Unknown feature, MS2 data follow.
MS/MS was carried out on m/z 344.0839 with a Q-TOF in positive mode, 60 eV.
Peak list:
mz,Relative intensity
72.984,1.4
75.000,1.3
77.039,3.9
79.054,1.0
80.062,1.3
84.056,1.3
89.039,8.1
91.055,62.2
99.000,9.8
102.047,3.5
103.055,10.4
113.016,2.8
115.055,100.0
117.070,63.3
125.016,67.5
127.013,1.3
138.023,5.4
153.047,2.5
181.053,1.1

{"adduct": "[M+H]+", "fragments": "125.016 C7H6Cl+; 117.070 C9H9+; 115.055 C9H7+; 103.055 C8H7+; 91.055 C7H7+", "formula": "C14H18ClN3O3S", "name": "2-chloro-N-methyl-N-[(5-methyl-1,2,4-oxadiazol-3-yl)methyl]-5-(propan-2-yl)benzene-1-sulfonamide", "smiles": "Cc1nc(CN(C)S(=O)(=O)c2cc(C(C)C)ccc2Cl)no1"}
